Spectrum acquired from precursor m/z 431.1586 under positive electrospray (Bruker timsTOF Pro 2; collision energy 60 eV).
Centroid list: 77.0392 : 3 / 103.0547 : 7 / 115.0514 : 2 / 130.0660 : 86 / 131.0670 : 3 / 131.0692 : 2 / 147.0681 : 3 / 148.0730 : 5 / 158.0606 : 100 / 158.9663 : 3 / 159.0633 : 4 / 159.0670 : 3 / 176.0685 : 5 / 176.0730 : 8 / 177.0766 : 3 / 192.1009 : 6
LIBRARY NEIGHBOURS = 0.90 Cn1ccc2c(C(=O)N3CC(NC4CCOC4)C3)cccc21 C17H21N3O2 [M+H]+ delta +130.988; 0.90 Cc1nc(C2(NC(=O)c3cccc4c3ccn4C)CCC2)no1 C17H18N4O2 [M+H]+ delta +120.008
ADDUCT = [M+Na]+
NEUTRAL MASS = 408.1685
CANDIDATE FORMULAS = C23H24N2O5 (+2.1 ppm), C21H29FN2OS2 (-2.8 ppm), C19H34FO2PS2 (-6.9 ppm), C19H20N8O3 (+8.7 ppm); 145 CHNOPSFCl formulas within 10 ppm
FORMULA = C23H24N2O5
DIAGNOSTIC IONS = 77.0392 = phenyl
SMILES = COc1cc2c(cc1OC)C(CC(=O)O)N(C(=O)c1cccc3c1ccn3C)CC2
NAME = 2-[6,7-dimethoxy-2-(1-methyl-1H-indole-4-carbonyl)-1,2,3,4-tetrahydroisoquinolin-1-yl]acetic acid
